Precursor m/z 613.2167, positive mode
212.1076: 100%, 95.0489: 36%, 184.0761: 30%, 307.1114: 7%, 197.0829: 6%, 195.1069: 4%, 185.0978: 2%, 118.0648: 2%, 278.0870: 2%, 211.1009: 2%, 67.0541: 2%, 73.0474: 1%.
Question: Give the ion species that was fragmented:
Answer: [2M+H]+
Question: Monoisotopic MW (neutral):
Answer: 306.1038
Question: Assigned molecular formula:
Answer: C15H18N2O3S
Question: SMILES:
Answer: CNS(=O)(=O)c1ccc2c(c1)N(C(=O)C1=CCCC1)CC2
Question: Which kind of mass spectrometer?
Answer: Bruker timsTOF Pro 2
Question: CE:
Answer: 60 eV
Question: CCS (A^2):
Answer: 234.4
